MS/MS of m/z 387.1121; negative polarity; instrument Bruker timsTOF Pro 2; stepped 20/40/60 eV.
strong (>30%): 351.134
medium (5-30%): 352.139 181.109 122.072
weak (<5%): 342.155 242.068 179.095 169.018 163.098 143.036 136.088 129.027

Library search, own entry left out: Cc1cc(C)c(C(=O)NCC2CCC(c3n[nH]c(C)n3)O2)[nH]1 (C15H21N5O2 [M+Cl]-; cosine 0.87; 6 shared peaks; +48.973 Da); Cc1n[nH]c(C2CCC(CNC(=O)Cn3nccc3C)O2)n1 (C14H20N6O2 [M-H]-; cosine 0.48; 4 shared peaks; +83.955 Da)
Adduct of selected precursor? [M+Cl]-
Possible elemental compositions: C12H22ClFN6O3 (+0.3 ppm), C10H24ClF3N6S (+0.9 ppm), C15H21ClN6O2 (+3.5 ppm), C15H26FO6P (-6.8 ppm); 76 CHNOPSFCl formulas within 10 ppm
Proposed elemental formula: C15H21ClN6O2
Which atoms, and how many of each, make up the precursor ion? C15H21Cl2N6O2-
Can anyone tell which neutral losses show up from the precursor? ClH (hydrogen chloride) to 351.134
Which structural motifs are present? amide; pyrazole; aryl chloride
Give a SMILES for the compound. Cc1n[nH]c(C2CCC(CNC(=O)Cn3nc(C)c(Cl)c3C)O2)n1
